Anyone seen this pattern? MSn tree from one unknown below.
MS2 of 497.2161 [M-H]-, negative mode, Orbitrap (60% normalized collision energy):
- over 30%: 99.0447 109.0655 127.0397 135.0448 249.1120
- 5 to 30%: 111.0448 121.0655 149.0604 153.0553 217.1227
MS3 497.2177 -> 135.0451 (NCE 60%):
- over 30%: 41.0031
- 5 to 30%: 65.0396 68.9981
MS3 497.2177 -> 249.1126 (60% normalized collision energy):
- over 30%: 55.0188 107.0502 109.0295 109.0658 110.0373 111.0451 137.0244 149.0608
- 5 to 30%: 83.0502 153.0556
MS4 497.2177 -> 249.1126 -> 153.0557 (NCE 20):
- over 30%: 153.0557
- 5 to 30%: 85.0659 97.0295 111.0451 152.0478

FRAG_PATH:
C28H33O8- -(C20H26O6)-> C8H7O2-
C28H33O8- -(C14H16O4)-> C14H17O4- -(C6H8O)-> C8H9O3-
FORMULA	C28H34O8
CLASS	Organoheterocyclic compounds > Dihydrofurans
NP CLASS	Polyketides / Aromatic polyketides / Sorbicilinoids
SMILES	CC=CC=CC(O)=C1C(=O)C2(C)C(=O)C(C)(O)C1C(C1(C)OC(=O)C(C)=C1O)C2C(=O)CCC=CC
NAME	Dihydrotrichotetronine
